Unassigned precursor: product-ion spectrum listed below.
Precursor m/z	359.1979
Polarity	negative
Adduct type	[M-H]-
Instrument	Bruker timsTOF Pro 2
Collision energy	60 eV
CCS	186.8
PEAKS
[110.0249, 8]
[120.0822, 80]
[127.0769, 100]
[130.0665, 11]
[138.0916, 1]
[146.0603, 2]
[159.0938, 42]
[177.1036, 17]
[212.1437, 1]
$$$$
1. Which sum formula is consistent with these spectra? C20H28N2O4
2. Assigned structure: Cc1cccc(C)c1NC(=O)CNC(=O)C(C)OC(=O)C1CCCCC1
